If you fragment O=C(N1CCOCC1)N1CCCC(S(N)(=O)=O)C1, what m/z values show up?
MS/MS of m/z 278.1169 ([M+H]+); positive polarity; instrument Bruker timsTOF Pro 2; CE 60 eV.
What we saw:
strong: 70.0293 [C3H4NO+], 84.0815 [C5H10N+]. medium: 114.0558 [C5H8NO2+]. weak: 67.0422 [C4H5N+], 67.0538 [C5H7+], 82.0295 [C4H4NO+], 82.0660 [C5H8N+].
CCS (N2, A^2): 157.7
